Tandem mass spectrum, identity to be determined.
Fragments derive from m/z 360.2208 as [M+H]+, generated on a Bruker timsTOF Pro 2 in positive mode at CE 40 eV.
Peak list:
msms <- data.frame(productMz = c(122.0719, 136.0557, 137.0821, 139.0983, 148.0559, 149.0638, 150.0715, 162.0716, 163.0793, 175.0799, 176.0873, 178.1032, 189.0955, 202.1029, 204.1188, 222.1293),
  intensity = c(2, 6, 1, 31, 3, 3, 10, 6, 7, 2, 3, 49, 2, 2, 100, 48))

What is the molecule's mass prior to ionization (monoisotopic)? 359.2121
Ion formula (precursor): C19H27FN5O+
Which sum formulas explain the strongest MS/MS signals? 222.1293 C13H17FNO+; 204.1188 C13H15FN+; 178.1032 C11H13FN+; 150.0715 C9H9FN+; 139.0983 C6H11N4+
m/z 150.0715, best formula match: C9H9FN+
How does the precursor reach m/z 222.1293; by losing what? C6H10N4
Neutral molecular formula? C19H26FN5O
Number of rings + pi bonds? 9
Which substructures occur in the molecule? alcohol, aniline nitrogen, benzene ring, piperidine, pyrimidine, aryl fluoride
Annotation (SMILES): CC(Nc1ccnc(N(C)C)n1)c1cc(F)ccc1N1CCC(O)CC1
